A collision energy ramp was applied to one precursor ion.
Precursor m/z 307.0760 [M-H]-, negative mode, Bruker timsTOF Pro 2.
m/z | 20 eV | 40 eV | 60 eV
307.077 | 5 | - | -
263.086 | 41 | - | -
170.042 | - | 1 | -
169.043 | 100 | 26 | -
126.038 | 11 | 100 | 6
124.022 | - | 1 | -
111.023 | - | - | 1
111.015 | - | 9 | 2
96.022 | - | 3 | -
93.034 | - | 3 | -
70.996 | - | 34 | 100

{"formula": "C14H16N2O4S", "smiles": "C(C)c1nc(C)c(C(=O)NCc2cc(C)c(C(=O)O)o2)s1", "name": "5-{[(2-ethyl-4-methyl-1,3-thiazol-5-yl)formamido]methyl}-3-methylfuran-2-carboxylic acid"}
